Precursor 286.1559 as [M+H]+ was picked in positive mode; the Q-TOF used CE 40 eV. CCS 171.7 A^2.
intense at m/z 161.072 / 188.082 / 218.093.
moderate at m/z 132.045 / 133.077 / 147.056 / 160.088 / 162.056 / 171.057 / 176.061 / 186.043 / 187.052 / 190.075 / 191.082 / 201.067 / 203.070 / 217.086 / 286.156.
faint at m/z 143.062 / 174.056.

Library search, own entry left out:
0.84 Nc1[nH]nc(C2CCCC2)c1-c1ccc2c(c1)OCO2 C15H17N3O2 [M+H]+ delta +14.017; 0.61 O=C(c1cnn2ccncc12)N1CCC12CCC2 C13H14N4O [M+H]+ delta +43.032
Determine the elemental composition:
C16H19N3O2
Predicted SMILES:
Cn1[nH]c(C2CCCC2)c(-c2ccc3c(c2)OCO3)c1=N
